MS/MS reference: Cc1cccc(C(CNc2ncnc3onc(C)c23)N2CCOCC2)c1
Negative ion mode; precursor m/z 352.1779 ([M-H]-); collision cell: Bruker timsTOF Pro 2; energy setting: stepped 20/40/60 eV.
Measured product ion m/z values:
STRONG at m/z 149.047 [C6H5N4O-] 161.047 [C7H5N4O-] 352.179 [C19H22N5O2-].
MEDIUM at m/z 90.009 [C4N3-] 147.029 [C6H3N4O-].
WEAK at m/z 106.041 [C5H4N3-].
Collision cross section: 195.4
